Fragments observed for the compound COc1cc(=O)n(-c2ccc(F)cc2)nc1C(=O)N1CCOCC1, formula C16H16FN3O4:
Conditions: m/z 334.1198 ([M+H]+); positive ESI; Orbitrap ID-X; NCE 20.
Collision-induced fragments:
114.0548(23)
123.0351(43)
247.0511(155)
265.0615(167)
334.1190(999)
